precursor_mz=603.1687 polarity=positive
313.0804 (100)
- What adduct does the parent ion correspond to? [2M+Na]+
- Neutral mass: 290.0903
- Formula: C14H14N2O5
- MS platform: Bruker timsTOF Pro 2
- Which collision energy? 40 eV
- Collision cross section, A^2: 237.3
